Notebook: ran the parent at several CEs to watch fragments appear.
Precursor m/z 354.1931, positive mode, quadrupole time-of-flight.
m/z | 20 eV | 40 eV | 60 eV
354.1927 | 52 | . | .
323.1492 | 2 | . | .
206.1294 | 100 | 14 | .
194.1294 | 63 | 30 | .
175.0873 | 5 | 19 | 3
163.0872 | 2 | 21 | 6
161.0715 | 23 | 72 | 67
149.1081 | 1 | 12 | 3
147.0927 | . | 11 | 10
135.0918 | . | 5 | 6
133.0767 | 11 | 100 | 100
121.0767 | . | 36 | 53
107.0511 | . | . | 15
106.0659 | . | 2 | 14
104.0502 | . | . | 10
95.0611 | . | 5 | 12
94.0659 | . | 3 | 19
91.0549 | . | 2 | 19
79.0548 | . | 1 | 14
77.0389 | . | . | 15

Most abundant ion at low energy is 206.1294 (C11H16N3O+); at high energy it is 133.0767 (C8H9N2+).
1. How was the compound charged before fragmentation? [M+H]+
2. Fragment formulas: 206.1294 C11H16N3O+; 194.1294 C10H16N3O+; 175.0873 C10H11N2O+; 163.0872 C9H11N2O+; 161.0715 C9H9N2O+; 149.1081 C9H13N2+; 147.0927 C9H11N2+; 133.0767 C8H9N2+
3. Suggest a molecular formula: C19H23N5O2
4. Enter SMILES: Cc1ccc2oc(NCC3CCC(=O)N(C)C3c3cnn(C)c3)nc2c1
